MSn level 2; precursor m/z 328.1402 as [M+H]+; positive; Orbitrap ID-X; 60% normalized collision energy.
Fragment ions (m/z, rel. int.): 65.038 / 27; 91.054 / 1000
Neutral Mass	327.1331
Candidate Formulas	C14H19F2N5S (0.0 ppm), C12H22FNO8 (-0.1 ppm), C16H17N5O3 (-0.7 ppm), C13H23F2NO4S (+4.1 ppm); 21 CHNOPSFCl formulas within 5 ppm
Formula	C16H17N5O3
Smiles	c1nc2c(nnn2Cc2ccccc2)c(=O)n1C(C)C(=O)OCC
